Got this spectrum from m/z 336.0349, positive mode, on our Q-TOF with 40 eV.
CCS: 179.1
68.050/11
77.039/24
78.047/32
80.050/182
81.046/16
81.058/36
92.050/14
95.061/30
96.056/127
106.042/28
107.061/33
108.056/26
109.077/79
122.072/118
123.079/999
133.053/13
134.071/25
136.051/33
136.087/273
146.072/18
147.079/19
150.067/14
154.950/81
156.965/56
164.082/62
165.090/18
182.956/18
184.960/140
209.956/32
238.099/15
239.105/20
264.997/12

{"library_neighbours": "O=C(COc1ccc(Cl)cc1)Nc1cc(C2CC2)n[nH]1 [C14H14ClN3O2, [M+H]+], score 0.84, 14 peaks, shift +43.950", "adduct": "[M+H]+", "formula": "C14H14BrN3O2", "fragments": "184.960 C7H6BrO+, 154.950 C6H4Br+, 136.087 C7H10N3+, 122.072 C6H8N3+, 96.056 C4H6N3+", "smiles": "c1cc(OCC(=O)Nc2cc(C3CC3)n[nH]2)ccc1Br", "name": "2-(4-bromophenoxy)-N-(3-cyclopropyl-1H-pyrazol-5-yl)acetamide"}
